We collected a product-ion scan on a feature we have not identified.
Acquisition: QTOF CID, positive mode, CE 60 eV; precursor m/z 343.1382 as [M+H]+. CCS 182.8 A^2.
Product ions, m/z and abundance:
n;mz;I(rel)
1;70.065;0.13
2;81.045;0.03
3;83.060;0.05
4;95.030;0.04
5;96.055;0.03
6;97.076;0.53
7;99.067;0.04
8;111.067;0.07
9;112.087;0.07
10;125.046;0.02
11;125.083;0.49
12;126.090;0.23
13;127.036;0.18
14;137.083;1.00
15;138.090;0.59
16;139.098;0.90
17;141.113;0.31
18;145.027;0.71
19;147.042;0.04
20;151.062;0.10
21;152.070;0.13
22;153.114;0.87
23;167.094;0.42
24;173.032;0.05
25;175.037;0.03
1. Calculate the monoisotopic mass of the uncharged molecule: 342.1304
2. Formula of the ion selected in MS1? C15H18F3N4O2+
3. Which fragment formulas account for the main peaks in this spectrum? 145.027 C7H4F3+, 139.098 C6H11N4+, 125.083 C5H9N4+
4. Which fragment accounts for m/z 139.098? C6H11N4+
5. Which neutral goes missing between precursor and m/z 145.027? C8H14N4O2
6. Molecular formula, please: C15H17F3N4O2
7. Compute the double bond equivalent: 8
8. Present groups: amide; benzene ring; trifluoromethyl
9. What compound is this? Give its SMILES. N(C(=O)COc1ccc(C(F)(F)F)cc1)c1nc(C(C)C)nn1C
